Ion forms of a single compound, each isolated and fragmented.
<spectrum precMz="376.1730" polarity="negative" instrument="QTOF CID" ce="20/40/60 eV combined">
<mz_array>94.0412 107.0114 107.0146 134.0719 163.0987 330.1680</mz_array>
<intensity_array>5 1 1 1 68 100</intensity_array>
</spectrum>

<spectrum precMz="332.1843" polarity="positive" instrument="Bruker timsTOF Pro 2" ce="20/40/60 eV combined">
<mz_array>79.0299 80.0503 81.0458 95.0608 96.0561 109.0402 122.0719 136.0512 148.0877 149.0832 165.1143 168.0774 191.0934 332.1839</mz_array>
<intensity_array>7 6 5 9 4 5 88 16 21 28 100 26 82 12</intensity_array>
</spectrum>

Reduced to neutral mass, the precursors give 331.1748 from 376.1730 as [M+HCOO]-; 331.1770 from 332.1843 as [M+H]+.
Q: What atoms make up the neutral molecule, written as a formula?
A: C15H21N7O2
Q: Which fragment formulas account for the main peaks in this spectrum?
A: from the [M+H]+ precursor, 191.0934 C9H11N4O+; 168.0774 C7H10N3O2+; 165.1143 C8H13N4+; 149.0832 C7H9N4+; 122.0719 C6H8N3+
Q: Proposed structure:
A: COCCn1cc(NC(=O)N2CCN(c3ncccn3)CC2)cn1
